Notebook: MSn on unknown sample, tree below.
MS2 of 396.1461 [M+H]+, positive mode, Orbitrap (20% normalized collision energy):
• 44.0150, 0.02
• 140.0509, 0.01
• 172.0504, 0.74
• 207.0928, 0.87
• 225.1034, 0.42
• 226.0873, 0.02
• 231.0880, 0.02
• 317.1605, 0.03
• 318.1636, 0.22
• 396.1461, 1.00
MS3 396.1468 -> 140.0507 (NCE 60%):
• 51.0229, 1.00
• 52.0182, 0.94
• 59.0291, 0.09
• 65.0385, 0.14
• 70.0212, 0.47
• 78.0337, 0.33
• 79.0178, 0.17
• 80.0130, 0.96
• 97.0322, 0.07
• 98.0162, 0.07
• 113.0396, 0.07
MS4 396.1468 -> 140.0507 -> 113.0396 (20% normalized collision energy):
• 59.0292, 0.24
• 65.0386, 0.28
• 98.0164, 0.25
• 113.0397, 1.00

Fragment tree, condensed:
C20H19FN5O3+ -(C13H12N4O2)-> C7H7FNO+ -(CHN)-> C6H6FO+
Identify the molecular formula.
C20H18FN5O3
Best-matching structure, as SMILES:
COc1ccc(C2=NOC(CNC(=O)c3cn[nH]c3-c3ccncc3)C2)cc1F
